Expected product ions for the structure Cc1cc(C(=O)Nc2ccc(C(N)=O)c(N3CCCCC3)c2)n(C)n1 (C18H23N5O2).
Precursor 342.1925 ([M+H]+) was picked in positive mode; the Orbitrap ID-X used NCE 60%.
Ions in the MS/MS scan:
69.070(6) <C5H9+>
97.076(6) <C5H9N2+>
104.049(22) <C7H6N+>
117.045(5) <C7H5N2+>
123.055(100) <C6H7N2O+>
131.060(9) <C8H7N2+>
133.063(13) <C7H7N3+>
146.071(7) <C8H8N3+>
159.055(6) <C9H7N2O+>
159.079(7) <C9H9N3+>
160.112(11) <C11H14N+>
161.034(8) <C8H5N2O2+>
173.035(24) <C9H5N2O2+>
173.107(41) <C11H13N2+>
190.061(16) <C9H8N3O2+>
201.102(14) <C12H13N2O+>
229.097(15) <C13H13N2O2+>
246.124(5) <C13H16N3O2+>
255.088(4) <C13H11N4O2+>
269.103(15) <C14H13N4O2+>
